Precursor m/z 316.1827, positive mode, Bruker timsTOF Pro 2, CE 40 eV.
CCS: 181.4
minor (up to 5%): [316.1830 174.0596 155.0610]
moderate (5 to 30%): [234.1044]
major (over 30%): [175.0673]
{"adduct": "[M+H]+", "formula": "C18H22FN3O", "fragments": "234.1044 C12H13FN3O+; 175.0673 C10H8FN2+; 174.0596 C10H7FN2+", "smiles": "CN(C(=O)CNc1ccnc2cc(F)ccc12)C1CCCCC1"}
